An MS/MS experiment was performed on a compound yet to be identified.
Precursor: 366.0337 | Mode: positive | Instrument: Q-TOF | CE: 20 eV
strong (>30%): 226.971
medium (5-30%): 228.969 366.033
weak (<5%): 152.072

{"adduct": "[M+H]+", "neutral_mass": "365.0263", "precursor_ion": "C16H17BrNO4+", "fragments": "226.971 C9H8BrO2+; 152.072 C8H10NO2+", "formula": "C16H16BrNO4", "rdbe": "9", "groups": "imide, benzene ring, aryl bromide", "smiles": "O=C1CC2(CCC2)C(=O)N1Cc1cc2c(cc1Br)OCCO2", "name": "6-[(7-bromo-2,3-dihydro-1,4-benzodioxin-6-yl)methyl]-6-azaspiro[3.4]octane-5,7-dione"}
